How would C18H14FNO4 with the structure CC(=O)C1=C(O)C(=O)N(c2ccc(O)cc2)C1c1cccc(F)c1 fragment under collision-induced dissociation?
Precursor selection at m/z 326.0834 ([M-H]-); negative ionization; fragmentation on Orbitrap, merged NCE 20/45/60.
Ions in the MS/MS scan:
m/z 101.0390 = 3, 106.0291 = 3, 115.0546 = 11, 121.0451 = 14, 134.0240 = 30, 135.0608 = 22, 148.0322 = 13, 149.0399 = 12, 163.0556 = 23, 191.0504 = 10, 217.0297 = 6, 218.0374 = 11, 326.0824 = 100
